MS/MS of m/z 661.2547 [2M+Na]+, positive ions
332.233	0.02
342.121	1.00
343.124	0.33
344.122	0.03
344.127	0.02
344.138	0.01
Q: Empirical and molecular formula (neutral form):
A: C19H17N3O2
Q: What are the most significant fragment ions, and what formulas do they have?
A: 342.121 C19H17N3NaO2+
Q: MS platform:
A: Bruker timsTOF Pro 2
Q: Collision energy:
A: 20/40 eV combined
Q: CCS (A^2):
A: 257.6
